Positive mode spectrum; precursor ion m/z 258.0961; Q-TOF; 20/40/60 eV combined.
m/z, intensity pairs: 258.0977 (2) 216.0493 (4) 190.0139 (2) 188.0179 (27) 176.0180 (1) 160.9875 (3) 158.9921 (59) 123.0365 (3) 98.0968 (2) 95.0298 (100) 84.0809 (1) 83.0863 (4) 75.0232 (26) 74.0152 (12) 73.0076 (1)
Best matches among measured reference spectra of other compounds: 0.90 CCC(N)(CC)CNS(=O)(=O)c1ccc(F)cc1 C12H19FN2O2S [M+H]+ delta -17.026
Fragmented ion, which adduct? [M+H-NH3]+
Which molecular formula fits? C12H19FN2O2S
Unsaturation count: 4
Candidate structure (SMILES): CCC(N)(CC)CNS(=O)(=O)c1cccc(F)c1
